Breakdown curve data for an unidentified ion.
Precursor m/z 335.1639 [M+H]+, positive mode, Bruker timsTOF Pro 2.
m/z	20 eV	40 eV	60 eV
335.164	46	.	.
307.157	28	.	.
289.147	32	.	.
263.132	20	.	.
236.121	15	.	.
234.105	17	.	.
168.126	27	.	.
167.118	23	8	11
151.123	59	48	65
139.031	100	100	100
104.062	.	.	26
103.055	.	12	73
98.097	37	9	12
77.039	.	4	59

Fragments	236.121 C14H19ClN+; 234.105 C14H17ClN+; 139.031 C8H8Cl+; 104.062 C8H8+; 103.055 C8H7+; 98.097 C6H12N+; 77.039 C6H5+
Formula	C17H23ClN4O
Name	{1-[(1R,2S)-2-{[(3-chloro-4-methylphenyl)methyl]amino}cyclohexyl]-1H-1,2,3-triazol-4-yl}methanol
Smiles	Cc1ccc(CNC2CCCCC2n2cc(CO)nn2)cc1Cl
